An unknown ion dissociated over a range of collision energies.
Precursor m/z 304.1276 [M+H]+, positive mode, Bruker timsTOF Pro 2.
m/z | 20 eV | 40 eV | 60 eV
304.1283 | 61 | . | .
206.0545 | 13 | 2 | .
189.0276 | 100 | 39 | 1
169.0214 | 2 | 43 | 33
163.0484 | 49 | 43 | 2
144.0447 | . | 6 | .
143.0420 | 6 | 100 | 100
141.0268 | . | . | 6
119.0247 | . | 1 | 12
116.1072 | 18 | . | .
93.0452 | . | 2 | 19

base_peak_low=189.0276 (C7H4F3N2O+); base_peak_high=143.0420 (C6H5F2N2+)
Q: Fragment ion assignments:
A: 206.0545 C7H7F3N3O+, 189.0276 C7H4F3N2O+, 163.0484 C6H6F3N2+, 143.0420 C6H5F2N2+, 116.1072 C6H14NO+, 93.0452 C5H5N2+
Q: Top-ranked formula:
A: C13H16F3N3O2
Q: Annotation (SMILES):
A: O=C(Nc1ccc(C(F)(F)F)nc1)NC1(CO)CCCC1
